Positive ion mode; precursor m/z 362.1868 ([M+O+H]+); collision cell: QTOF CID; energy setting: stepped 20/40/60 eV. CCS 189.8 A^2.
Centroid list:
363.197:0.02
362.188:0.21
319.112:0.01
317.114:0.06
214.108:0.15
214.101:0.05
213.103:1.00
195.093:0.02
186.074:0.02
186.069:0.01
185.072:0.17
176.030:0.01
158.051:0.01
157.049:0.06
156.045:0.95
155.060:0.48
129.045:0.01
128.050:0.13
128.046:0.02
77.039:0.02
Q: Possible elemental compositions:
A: C22H23N3O (+1.4 ppm), C13H30Cl2FN5 (-4.7 ppm), C19H27N3OS (-8.3 ppm); 37 CHNOPSFCl formulas within 10 ppm
Q: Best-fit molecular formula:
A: C22H23N3O
Q: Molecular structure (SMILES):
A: O=C(NCCCN1CCc2ccccc2C1)c1cccc2cccnc12
